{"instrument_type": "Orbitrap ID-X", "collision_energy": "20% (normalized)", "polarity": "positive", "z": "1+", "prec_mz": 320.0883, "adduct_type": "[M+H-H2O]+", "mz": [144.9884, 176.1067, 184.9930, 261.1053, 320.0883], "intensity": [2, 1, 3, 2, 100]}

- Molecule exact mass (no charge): 337.0919
- Best-matching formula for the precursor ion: C15H18N3OS2+
- Anyone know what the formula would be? C15H19N3O2S2
- Degrees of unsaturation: 8
- functional_groups: amide, thioether, benzene ring
- What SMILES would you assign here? CCCCOc1cccc(C(=O)NC(=S)NC2=NCCS2)c1
- Give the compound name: N-(3-butoxybenzoyl)-N'-(4,5-dihydro-1,3-thiazol-2-yl)thiourea
